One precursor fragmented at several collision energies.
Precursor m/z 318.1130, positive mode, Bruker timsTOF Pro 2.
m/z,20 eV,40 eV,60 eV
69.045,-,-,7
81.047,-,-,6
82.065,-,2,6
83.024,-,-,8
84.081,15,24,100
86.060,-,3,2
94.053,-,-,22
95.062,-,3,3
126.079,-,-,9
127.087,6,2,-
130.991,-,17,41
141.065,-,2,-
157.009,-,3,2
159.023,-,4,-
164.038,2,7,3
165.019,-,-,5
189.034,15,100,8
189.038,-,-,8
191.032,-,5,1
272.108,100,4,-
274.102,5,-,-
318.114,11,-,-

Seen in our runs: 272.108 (C11H18N3O3S+) tops the low-energy scan, 84.081 (C5H10N+) tops the high-energy scan.
adduct: [M+H]+
fragments: 272.108 C11H18N3O3S+, 189.034 C6H9N2O3S+, 130.991 C3H3N2O2S+, 94.053 C5H6N2+, 84.081 C5H10N+
formula: C12H19N3O5S
smiles: C(Cn1cc(S(=O)(=O)N2CCCCC2C(=O)O)cn1)OC
name: 1-{[1-(2-methoxyethyl)-1H-pyrazol-4-yl]sulfonyl}piperidine-2-carboxylic acid
